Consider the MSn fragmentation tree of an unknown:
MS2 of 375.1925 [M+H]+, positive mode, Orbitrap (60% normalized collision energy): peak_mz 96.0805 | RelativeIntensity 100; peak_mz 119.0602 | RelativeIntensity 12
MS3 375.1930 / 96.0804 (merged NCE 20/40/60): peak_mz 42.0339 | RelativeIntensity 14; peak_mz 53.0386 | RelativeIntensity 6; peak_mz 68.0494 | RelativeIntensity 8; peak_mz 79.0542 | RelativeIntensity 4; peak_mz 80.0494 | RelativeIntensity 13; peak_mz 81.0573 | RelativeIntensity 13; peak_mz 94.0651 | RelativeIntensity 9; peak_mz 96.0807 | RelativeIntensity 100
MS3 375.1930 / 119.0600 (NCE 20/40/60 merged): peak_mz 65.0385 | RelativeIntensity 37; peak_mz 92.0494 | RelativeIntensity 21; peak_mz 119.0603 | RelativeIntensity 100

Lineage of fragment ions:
C21H23N6O+, minus C15H13N5O gives C6H10N+
C21H23N6O+, minus C14H16N4O gives C7H7N2+
FORMULA	C21H22N6O
SMILES	c1(C2CC(NC(=O)Nc3ccc(C#N)cc3)CCN2C)nc2ccccc2[nH]1
NAME	Glasdegib
